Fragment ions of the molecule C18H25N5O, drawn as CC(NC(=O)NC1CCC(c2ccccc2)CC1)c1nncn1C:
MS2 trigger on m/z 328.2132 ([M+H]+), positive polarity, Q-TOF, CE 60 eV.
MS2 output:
Abundant (30-100%): m/z 110.0719 [C5H8N3+],84.0559 [C3H6N3+]
Less abundant (5-30%): m/z 91.0548 [C7H7+]
Low abundance (0-5%): m/z 153.0776 [C6H9N4O+]
CCS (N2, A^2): 192.4
